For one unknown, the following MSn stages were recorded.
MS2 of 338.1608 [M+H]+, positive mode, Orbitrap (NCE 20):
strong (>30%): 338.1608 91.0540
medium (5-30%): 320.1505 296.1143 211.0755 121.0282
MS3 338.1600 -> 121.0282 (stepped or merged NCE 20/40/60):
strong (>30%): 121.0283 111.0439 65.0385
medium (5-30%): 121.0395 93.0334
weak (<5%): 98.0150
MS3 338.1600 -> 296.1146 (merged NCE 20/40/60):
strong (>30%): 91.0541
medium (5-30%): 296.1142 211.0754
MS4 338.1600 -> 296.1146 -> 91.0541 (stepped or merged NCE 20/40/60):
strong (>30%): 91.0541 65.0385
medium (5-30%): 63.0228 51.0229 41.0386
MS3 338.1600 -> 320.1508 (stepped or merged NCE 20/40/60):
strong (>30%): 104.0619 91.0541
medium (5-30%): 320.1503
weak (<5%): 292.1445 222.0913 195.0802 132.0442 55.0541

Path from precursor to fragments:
C18H20N5O2+ -(C11H15N5)-> C7H5O2+
C18H20N5O2+ -(C3H6)-> C15H14N5O2+ -(C8H7N5O2)-> C7H7+
C18H20N5O2+ -(H2O)-> C18H18N5O+
Formula	C18H19N5O2
Smiles	CCCn1nnc(NC(=O)c2cccc(OCc3ccccc3)c2)n1
